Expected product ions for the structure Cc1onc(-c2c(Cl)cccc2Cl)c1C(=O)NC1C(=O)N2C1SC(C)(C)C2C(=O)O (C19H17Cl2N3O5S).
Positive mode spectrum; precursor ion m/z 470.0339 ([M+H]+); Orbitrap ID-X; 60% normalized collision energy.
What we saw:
87.026 9
114.037 100
142.032 4
160.043 26
183.972 6
195.972 9
197.987 35
209.987 3
211.967 27
213.983 5
255.994 3
